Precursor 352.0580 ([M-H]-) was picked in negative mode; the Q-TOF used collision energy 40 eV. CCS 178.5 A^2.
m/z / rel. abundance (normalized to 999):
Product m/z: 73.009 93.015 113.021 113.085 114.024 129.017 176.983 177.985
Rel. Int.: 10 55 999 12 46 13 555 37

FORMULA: C15H13F2N3O3S
SMILES: Cc1ccc(-c2n[nH]c(NS(=O)(=O)c3ccc(F)c(F)c3)c2C)o1
